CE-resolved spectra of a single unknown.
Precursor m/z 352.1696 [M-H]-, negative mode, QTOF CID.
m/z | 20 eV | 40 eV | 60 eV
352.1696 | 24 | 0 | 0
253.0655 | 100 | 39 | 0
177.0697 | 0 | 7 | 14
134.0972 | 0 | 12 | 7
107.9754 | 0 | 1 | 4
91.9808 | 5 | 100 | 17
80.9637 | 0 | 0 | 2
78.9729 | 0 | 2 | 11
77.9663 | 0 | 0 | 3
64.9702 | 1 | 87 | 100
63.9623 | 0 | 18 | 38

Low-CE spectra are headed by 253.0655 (C11H13N2O3S-); high-CE spectra are headed by 64.9702 (HO2S-).
1. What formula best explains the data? C17H27N3O3S
2. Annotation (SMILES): c1(C)cc(C)cc(C)c1NC(=O)CNS(=O)(=O)N1CCC(C)CC1
